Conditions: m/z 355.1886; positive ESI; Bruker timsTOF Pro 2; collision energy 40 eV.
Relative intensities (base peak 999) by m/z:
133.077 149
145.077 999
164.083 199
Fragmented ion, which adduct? [M+H]+. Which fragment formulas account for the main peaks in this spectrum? 164.083 C8H10N3O+, 145.077 C9H9N2+, 133.077 C8H9N2+. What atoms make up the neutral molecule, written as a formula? C18H22N6O2. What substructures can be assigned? amide; tertiary amine; pyridine; pyrrolidine; imidazole. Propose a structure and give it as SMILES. CC(=O)NC1(c2nc(C)no2)CCN(Cc2cnc3ccc(C)cn23)C1.
